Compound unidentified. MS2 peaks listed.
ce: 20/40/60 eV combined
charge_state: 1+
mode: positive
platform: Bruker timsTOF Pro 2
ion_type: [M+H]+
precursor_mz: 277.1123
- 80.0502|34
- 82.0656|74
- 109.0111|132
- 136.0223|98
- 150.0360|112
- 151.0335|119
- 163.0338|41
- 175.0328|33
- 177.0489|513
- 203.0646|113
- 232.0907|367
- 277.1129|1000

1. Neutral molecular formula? C13H16N4OS
2. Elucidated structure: NC(=O)CN1CCN(c2nc3ccccc3s2)CC1
